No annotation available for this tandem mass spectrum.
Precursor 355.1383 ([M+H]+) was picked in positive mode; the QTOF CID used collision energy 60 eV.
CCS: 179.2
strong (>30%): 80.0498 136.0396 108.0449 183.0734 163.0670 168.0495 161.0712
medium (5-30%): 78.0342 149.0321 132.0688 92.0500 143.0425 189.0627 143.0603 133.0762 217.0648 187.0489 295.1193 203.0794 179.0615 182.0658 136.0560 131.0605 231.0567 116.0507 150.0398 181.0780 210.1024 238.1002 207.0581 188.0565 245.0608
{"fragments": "183.0734 C9H9F2N2+; 163.0670 C9H8FN2+; 136.0396 C7H6NO2+; 108.0449 C6H6NO+; 80.0498 C5H6N+", "formula": "C16H17F3N4O2", "rdbe": "9", "smiles": "Cn1ccc(C(=O)NCC2CCc3nc(C(F)(F)F)cn3C2)cc1=O"}
